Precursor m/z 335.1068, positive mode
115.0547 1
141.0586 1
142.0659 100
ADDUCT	[M+H]+
NEUTRAL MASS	334.0987
FORMULA	C16H18N2O4S
GROUPS	carboxylic acid, sulfonamide, benzene ring, pyridine, pyrrolidine
SMILES	C1(C)(C(=O)O)CCCN1S(=O)(=O)Cc1cccc2cccnc12
NAME	2-methyl-1-[(quinolin-8-yl)methanesulfonyl]pyrrolidine-2-carboxylic acid
INSTRUMENT	Bruker timsTOF Pro 2
COLLISION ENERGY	40 eV
CCS	169.2
